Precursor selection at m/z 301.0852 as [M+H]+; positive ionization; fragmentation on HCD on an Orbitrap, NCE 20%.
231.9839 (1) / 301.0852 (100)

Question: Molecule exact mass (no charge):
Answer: 300.0778
Question: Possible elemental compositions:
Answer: C15H13ClN4O (+0.4 ppm), C7H15Cl2FN8 (-0.5 ppm), C10H13ClF4N4 (+4.8 ppm), C7H11F3N6O4 (-4.9 ppm); 27 CHNOPSFCl formulas within 5 ppm
Question: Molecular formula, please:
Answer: C15H13ClN4O
